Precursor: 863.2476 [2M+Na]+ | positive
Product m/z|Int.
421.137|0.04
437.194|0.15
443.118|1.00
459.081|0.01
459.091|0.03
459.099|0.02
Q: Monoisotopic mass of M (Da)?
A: 420.1285
Q: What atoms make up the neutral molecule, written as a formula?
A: C24H18F2N2O3
Q: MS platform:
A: Bruker timsTOF Pro 2
Q: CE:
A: stepped 20/40/60 eV
Q: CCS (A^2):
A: 276.8
